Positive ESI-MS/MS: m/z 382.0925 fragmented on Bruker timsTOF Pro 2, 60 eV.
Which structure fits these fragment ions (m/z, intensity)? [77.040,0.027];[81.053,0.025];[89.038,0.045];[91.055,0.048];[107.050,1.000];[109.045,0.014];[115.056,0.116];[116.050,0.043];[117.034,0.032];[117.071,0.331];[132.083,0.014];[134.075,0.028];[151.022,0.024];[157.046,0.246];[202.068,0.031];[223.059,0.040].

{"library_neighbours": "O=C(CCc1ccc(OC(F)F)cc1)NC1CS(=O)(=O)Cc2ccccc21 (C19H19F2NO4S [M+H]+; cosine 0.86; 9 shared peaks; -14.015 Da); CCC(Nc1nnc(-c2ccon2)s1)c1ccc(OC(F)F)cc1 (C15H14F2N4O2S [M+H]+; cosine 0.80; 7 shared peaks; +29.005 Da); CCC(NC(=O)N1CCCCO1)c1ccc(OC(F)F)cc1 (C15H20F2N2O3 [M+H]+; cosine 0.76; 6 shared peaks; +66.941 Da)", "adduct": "[M+H]+", "formula": "C18H17F2NO4S", "fragments": "157.046 C8H7F2O+; 117.034 C8H5O+; 107.050 C7H7O+; 91.055 C7H7+; 89.038 C7H5+", "name": "2-[4-(difluoromethoxy)phenyl]-N-(2,2-dioxo-3,4-dihydro-1H-2lambda6-benzothiopyran-4-yl)acetamide", "smiles": "O=C(Cc1ccc(OC(F)F)cc1)NC1CS(=O)(=O)Cc2ccccc21"}
